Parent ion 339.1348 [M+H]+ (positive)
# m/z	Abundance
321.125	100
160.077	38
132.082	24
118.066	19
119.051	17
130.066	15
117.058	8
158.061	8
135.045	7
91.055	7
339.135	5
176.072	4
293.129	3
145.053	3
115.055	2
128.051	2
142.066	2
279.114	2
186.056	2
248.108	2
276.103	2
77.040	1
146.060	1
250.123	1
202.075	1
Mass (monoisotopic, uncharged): 338.1267
Top-ranked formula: C19H18N2O4
Product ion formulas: 321.125 C19H17N2O3+, 160.077 C10H10NO+, 158.061 C10H8NO+, 132.082 C9H10N+, 130.066 C9H8N+, 119.051 C8H7O+, 118.066 C8H8N+, 117.058 C8H7N+
Notable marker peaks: 91.055 = benzyl/tropylium
Inferred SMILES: CN1C(=O)CC(C(=O)NCc2cccc(C(=O)O)c2)c2ccccc21
Structure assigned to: 3-{[(1-methyl-2-oxo-1,2,3,4-tetrahydroquinolin-4-yl)formamido]methyl}benzoic acid
Which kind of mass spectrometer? Bruker timsTOF Pro 2
Collision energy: 20/40/60 eV combined
Collision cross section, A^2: 172.2
